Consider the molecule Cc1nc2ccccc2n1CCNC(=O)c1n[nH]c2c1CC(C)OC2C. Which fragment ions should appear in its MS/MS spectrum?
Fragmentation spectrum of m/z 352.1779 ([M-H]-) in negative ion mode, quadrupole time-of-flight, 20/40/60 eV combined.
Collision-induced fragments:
{[130.0540,6] <C8H6N2->; [131.0620,100] <C8H7N2->; [176.0833,3] <C9H10N3O->; [220.1096,8] <C11H14N3O2->; [308.1521,3] <C17H18N5O->; [352.1789,44] <C19H22N5O2->}
Ion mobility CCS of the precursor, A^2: 195.8
